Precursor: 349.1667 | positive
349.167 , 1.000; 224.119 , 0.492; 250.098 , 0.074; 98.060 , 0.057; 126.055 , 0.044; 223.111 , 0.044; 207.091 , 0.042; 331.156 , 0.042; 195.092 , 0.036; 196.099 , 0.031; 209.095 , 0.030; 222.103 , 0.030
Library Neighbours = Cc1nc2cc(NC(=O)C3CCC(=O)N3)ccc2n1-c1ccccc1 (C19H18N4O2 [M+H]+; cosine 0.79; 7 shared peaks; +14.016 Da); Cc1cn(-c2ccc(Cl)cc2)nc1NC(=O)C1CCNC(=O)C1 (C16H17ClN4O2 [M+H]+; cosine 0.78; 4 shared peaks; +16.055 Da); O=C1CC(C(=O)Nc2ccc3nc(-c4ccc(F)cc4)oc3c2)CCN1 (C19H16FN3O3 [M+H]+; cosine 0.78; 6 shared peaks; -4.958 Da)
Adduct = [M+H]+
Neutral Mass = 348.1586
Formula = C20H20N4O2
Smiles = Cn1c(-c2cccc(NC(=O)C3CCNC(=O)C3)c2)nc2ccccc21
Instrument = Bruker timsTOF Pro 2
Collision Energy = 20/40/60 eV combined
Ccs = 180.7
